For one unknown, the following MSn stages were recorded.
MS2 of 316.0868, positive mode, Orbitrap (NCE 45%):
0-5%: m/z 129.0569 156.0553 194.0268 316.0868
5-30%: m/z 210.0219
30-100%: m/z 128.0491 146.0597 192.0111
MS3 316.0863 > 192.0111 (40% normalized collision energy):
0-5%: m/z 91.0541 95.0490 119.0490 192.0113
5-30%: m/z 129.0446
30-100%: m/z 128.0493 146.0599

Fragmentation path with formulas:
C14H14N5O2S+ -(C5H8N4)-> C9H6NO2S+
- The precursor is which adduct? [M+H]+
- Which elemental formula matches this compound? C14H13N5O2S
- Give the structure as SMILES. N1(S(=O)(=O)c2cccc3cccnc23)CC(n2nccn2)C1
